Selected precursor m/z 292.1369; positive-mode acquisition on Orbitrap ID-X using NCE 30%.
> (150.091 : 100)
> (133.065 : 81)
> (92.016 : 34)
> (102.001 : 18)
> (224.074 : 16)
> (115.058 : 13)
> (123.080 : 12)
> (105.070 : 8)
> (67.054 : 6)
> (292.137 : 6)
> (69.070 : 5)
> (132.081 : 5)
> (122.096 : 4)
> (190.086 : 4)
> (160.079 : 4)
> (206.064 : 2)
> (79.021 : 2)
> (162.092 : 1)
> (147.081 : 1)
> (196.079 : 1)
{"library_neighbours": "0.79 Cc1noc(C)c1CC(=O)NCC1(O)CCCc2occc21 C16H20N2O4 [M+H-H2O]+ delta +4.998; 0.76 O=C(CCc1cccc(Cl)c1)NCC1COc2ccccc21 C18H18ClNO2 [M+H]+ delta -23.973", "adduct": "[M+H-H2O]+", "neutral_mass": "309.1399", "candidate_formulas": "C16H23NO3S (+1.0 ppm), C16H21ClFN3 (-2.0 ppm), C11H24ClN5OS (+3.8 ppm); 13 CHNOPSFCl formulas within 5 ppm", "formula": "C16H23NO3S", "smiles": "c1coc2c1C(O)(CNC(=O)CSC1CCCC1)CCC2"}
